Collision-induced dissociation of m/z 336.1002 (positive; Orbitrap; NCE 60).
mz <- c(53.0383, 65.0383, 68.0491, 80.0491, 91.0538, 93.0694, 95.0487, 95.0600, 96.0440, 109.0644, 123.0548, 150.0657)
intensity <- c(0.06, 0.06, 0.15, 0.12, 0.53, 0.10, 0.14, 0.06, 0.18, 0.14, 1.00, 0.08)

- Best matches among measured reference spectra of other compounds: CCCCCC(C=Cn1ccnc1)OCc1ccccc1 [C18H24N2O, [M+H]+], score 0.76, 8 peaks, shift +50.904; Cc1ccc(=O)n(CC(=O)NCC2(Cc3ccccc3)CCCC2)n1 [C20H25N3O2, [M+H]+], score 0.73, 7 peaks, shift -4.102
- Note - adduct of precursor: [M+H]+
- Formula: C15H17N3O4S
- Interpreted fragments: 150.0657 C7H8N3O+; 123.0548 C6H7N2O+; 109.0644 C7H9O+; 95.0600 C5H7N2+; 93.0694 C7H9+; 91.0538 C7H7+
- Calc. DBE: 9
- Annotation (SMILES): COc1ccc(C)cc1S(=O)(=O)N1CCc2nc[nH]c(=O)c2C1
